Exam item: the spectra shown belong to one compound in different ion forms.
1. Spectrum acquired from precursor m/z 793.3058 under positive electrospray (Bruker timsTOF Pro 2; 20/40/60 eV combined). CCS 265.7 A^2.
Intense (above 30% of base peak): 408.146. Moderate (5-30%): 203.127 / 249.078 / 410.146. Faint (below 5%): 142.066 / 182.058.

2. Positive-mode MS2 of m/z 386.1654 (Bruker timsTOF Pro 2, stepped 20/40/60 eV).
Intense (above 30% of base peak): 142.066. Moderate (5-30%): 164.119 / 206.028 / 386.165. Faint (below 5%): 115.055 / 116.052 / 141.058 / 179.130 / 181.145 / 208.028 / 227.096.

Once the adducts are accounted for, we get 385.1583 from 793.3058 as [2M+Na]+, 385.1581 from 386.1654 as [M+H]+.
Question: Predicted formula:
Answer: C19H23N5O2S
Question: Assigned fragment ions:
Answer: from the [2M+Na]+ precursor, 408.146 C19H23N5NaO2S+; 249.078 C9H14N4NaOS+
Question: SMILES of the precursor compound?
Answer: CC(C)c1nc2n(n1)CCCC2NS(=O)(=O)Cc1cccc2cccnc12
Question: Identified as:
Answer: N-[2-(propan-2-yl)-5H,6H,7H,8H-[1,2,4]triazolo[1,5-a]pyridin-8-yl]-1-(quinolin-8-yl)methanesulfonamide
